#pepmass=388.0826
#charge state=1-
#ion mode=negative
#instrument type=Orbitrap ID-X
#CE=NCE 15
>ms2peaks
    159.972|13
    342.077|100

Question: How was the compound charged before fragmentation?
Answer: [M+HCOO]-
Question: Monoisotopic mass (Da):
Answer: 343.0854
Question: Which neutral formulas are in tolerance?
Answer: C12H19ClFNO7 (+2.9 ppm), C15H19Cl2N3O2 (-3.0 ppm), C16H13F4NO3 (+3.6 ppm), C10H16ClF2N5O4 (-4.3 ppm); 46 CHNOPSFCl formulas within 5 ppm
Question: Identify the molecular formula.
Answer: C15H19Cl2N3O2
Question: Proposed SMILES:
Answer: O=C(Nc1ccc(Cl)c(Cl)c1)NC1CN(C2CCOCC2)C1
